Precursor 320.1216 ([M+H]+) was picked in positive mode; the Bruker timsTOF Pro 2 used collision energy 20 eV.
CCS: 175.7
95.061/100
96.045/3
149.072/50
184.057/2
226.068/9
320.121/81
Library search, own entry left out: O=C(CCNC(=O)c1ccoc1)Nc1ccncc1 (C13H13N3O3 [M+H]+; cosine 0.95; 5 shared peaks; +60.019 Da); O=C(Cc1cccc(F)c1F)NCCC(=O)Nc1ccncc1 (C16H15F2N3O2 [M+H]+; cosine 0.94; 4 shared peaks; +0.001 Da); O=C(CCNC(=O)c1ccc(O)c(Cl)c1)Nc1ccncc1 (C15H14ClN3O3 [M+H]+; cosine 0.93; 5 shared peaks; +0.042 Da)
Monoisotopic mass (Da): 319.1132
Which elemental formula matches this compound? C16H15F2N3O2
Any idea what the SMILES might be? c1(CC(=O)NCCC(=O)Nc2ccncc2)c(F)cccc1F
